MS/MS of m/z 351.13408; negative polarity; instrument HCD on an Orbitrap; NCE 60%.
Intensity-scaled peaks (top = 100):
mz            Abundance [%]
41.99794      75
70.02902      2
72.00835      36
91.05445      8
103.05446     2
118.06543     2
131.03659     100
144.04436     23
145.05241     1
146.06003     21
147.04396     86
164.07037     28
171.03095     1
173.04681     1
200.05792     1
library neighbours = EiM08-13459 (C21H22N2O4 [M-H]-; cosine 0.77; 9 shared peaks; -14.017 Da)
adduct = [M-H]-
formula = C20H20N2O4
fragments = 164.07037 C9H10NO2-; 147.04396 C9H7O2-; 131.03659 C8H5NO-; 72.00835 C2H2NO2-; 41.99794 CNO-
diagnostic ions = 41.99794 = cyanate
groups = carboxylic acid; amide; methoxy; benzene ring; indole
smiles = COc1ccc2c(ccn2CC(=O)NC(Cc2ccccc2)C(=O)O)c1
